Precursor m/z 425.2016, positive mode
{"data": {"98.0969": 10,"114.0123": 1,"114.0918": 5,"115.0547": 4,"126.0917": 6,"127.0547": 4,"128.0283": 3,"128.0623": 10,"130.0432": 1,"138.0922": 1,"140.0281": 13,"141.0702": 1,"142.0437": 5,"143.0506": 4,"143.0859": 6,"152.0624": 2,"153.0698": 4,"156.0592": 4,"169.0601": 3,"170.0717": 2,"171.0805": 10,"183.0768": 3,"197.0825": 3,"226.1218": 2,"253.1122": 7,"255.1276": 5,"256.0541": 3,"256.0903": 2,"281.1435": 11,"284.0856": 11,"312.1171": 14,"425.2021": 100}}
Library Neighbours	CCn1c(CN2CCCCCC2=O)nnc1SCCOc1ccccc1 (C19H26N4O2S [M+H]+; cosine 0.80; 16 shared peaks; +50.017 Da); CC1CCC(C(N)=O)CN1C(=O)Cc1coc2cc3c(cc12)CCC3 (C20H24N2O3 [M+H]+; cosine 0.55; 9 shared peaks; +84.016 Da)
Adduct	[M+H]+
Candidate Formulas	C23H28N4O2S (+2.4 ppm), C23H31F2O3P (-8.4 ppm), C15H29FN6O5S (+9.2 ppm), C17H25FN8O4 (-9.3 ppm); 137 CHNOPSFCl formulas within 10 ppm
Formula	C23H28N4O2S
Smiles	CCn1c(CN2CCCCCC2=O)nnc1SCCOc1ccc2ccccc2c1
Instrument	Bruker timsTOF Pro 2
Collision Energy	stepped 20/40/60 eV
Ccs	207.8
